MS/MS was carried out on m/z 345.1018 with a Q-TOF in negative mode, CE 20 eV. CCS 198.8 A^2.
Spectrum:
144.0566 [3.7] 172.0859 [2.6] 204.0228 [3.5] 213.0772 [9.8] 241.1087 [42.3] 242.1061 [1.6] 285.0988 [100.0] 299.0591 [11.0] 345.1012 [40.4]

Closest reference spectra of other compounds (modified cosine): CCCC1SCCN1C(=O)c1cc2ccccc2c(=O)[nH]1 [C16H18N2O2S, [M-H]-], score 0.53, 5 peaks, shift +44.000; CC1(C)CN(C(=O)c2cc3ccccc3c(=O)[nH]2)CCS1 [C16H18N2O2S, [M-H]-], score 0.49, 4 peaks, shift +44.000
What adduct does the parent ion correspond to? [M-H]-
Candidate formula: C16H18N4O3S
Peak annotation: 299.0591 C14H11N4O2S-, 285.0988 C14H13N4O3-, 241.1087 C13H13N4O-, 213.0772 C11H9N4O-, 144.0566 C8H6N3-
RDB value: 10
Structure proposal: CCOC(=O)C1CSCCN1C(=O)c1cccc(-c2ncn[nH]2)c1
